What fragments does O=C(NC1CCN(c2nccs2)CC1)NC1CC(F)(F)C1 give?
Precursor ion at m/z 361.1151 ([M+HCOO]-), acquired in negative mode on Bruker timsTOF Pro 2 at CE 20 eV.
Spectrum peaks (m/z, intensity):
295.104   1.00 [C13H16FN4OS-]; 275.098   0.44; 315.110   0.27 [C13H17F2N4OS-]; 86.042   0.14 [C4H5FN-]; 361.114   0.09; 296.113   0.02; 66.037   0.02
